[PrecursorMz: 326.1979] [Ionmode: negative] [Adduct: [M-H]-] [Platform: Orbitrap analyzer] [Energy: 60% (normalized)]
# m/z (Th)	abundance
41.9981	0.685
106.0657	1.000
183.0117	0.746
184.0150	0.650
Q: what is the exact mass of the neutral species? 327.2059. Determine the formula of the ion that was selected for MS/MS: C18H24N5O-. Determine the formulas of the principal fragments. 106.0657 C7H8N-; 41.9981 CNO-. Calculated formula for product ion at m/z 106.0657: C7H8N-. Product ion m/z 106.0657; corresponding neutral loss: C11H16N4O. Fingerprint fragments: 41.9981 = cyanate. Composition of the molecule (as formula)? C18H25N5O. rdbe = 9. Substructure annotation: amide; pyridine; piperidine; pyrazole. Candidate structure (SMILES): CCc1cncc(C(=O)NC2CCCN(c3cc(C)nn3C)C2)c1.
